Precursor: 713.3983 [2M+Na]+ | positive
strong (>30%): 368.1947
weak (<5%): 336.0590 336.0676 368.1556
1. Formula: C19H27N3O3
2. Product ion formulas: 368.1947 C19H27N3NaO3+
3. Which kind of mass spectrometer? Bruker timsTOF Pro 2
4. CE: 40 eV
5. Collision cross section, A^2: 267.6
